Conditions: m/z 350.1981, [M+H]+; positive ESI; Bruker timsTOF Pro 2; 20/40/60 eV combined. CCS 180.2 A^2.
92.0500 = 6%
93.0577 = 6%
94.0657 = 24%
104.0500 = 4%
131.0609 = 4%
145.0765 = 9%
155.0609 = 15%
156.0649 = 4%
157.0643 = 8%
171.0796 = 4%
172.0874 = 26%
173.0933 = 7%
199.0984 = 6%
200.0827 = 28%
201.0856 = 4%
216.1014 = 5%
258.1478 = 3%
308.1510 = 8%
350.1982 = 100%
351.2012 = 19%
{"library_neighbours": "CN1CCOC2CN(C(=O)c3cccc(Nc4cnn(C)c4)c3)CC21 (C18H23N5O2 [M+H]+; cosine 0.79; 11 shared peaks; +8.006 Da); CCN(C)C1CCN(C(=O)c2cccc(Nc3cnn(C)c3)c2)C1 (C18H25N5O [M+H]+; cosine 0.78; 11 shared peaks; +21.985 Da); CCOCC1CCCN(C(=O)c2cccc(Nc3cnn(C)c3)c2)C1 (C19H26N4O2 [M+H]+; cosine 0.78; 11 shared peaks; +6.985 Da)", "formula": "C20H23N5O", "fragments": "200.0827 C11H10N3O+, 172.0874 C10H10N3+, 155.0609 C10H7N2+, 145.0765 C9H9N2+, 94.0657 C6H8N+", "smiles": "Cn1cc(Nc2cccc(C(=O)N(Cc3cccnc3)C(C)C)c2)cn1", "name": "3-[(1-methyl-1H-pyrazol-4-yl)amino]-N-(propan-2-yl)-N-[(pyridin-3-yl)methyl]benzamide"}
